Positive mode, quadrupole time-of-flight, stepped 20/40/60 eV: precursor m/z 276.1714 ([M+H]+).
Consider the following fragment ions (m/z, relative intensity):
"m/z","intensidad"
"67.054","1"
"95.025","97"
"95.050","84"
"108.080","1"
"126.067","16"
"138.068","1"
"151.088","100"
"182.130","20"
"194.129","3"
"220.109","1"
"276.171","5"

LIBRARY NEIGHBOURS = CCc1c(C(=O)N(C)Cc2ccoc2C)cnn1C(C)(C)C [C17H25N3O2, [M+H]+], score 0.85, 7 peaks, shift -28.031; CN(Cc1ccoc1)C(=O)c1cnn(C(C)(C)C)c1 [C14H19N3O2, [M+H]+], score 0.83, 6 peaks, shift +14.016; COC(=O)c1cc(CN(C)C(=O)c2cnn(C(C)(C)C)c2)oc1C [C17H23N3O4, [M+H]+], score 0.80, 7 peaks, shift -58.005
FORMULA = C15H21N3O2
SMILES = Cc1occc1CN(C)C(=O)c1cnn(C(C)(C)C)c1
